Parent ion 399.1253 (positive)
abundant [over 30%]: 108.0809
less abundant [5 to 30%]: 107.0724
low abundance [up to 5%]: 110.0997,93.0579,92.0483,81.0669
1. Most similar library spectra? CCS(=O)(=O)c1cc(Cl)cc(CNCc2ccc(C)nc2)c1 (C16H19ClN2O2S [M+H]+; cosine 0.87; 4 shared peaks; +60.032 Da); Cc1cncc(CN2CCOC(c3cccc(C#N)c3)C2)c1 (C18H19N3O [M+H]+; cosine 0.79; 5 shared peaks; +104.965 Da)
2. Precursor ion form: [M+Na]+
3. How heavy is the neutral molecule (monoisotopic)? 376.1358
4. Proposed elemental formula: C21H20N4OS
5. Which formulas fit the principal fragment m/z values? 108.0809 C7H10N+, 107.0724 C7H9N+, 93.0579 C6H7N+
6. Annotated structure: Cn1c(C)ccc1CNC(=O)c1cn(-c2ccccc2)nc1-c1cccs1
7. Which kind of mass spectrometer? Bruker timsTOF Pro 2
8. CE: 60 eV
9. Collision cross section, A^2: 197.1
